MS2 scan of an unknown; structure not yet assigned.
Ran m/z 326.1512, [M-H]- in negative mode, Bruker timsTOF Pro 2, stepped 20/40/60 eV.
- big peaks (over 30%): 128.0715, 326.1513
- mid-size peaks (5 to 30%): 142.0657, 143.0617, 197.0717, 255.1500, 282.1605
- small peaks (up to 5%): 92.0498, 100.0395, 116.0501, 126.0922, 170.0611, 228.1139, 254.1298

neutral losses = CO2 (carbon dioxide) to 282.1605
formula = C18H21N3O3
smiles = O=C(O)CN(C(=O)CCc1cnn(-c2ccccc2)c1)C1CCC1
